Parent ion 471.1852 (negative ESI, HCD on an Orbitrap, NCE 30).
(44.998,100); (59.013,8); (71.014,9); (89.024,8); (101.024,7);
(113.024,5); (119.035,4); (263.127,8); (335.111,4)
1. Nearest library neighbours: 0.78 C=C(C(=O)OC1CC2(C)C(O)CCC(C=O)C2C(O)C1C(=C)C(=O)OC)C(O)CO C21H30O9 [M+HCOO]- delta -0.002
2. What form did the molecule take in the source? [M+HCOO]-
3. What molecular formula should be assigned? C21H30O9
4. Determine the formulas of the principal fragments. 89.024 C3H5O3-, 71.014 C3H3O2-, 44.998 CHO2-
5. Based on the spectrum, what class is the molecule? Terpene lactones
6. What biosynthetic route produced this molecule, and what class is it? Terpenoids / Sesquiterpenoids / Guaiane sesquiterpenoids
7. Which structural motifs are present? lactone, alcohol, glycoside
8. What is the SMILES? O(C1CC2C(C1=C)C1OC(=O)C(=C)C1CCC2(C)O)C1OC(CO)C(O)C(O)C1O
